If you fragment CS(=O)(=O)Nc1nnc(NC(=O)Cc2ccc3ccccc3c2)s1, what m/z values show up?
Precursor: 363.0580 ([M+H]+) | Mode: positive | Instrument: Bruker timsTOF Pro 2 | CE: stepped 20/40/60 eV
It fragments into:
73.9932,13 / 115.0545,14 / 116.0154,86 / 140.0626,22 = C11H8+ / 141.0702,96 = C11H9+ / 168.0575,37 / 195.0008,80 = C3H7N4O2S2+ / 363.0584,100 = C15H15N4O3S2+
CCS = 188.4
